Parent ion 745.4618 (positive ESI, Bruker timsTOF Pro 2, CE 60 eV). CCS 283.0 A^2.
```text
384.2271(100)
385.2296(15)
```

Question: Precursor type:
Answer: [2M+Na]+
Question: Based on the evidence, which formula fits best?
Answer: C20H31N3O3
